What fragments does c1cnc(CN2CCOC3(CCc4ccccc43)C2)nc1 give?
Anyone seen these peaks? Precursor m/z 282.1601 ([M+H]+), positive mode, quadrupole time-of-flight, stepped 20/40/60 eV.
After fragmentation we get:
[282.161,100] [C17H20N3O+] [158.097,78] [C11H12N+] [129.070,69] [C10H9+] [136.087,64] [C7H10N3+] [128.063,51] [C10H8+] [189.115,46] [C12H15NO+] [154.098,30] [C7H12N3O+] [127.055,19] [C10H7+] [143.074,16] [C10H9N+] [117.070,16] [C9H9+]
[94.053,15] [C5H6N2+] [81.046,10] [C4H5N2+] [119.061,9] [C7H7N2+] [188.108,8] [C12H14NO+] [152.082,7] [C7H10N3O+] [131.086,6] [C10H11+] [115.055,6] [C9H7+] [95.061,5] [C5H7N2+] [107.061,5] [C6H7N2+]
